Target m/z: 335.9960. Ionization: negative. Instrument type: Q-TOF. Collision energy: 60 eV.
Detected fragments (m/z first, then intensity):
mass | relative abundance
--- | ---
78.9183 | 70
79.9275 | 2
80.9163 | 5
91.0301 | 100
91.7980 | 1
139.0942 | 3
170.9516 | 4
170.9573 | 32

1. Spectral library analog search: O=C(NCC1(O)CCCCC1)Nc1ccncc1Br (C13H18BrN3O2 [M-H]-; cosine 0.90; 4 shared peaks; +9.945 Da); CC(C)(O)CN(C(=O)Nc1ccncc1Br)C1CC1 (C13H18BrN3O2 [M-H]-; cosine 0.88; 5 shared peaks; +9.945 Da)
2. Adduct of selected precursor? [M-H]-
3. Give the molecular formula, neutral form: C11H11BrF3N3O
4. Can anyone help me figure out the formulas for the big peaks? 91.0301 C5H3N2-; 78.9183 Br-
5. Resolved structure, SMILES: O=C(Nc1ccncc1Br)NC1(C(F)(F)F)CCC1
6. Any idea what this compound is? 1-(3-bromopyridin-4-yl)-3-[1-(trifluoromethyl)cyclobutyl]urea
